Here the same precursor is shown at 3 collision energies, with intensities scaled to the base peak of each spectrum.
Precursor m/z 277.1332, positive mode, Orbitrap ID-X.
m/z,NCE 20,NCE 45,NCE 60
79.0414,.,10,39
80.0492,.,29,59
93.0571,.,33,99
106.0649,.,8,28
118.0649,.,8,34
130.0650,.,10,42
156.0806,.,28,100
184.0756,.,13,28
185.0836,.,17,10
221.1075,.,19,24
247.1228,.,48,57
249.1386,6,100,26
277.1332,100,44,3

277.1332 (C18H17N2O+) rules the low-energy spectrum, and 156.0806 (C11H10N+) rules the high-energy one.
{"adduct": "[M+H]+", "fragments": "249.1386 C17H17N2+, 247.1228 C17H15N2+, 221.1075 C15H13N2+, 185.0836 C12H11NO+, 184.0756 C12H10NO+, 156.0806 C11H10N+, 130.0650 C9H8N+, 118.0649 C8H8N+", "formula": "C18H16N2O", "name": "SC66", "smiles": "O=C1C(=Cc2ccncc2)CCCC1=Cc1ccncc1"}
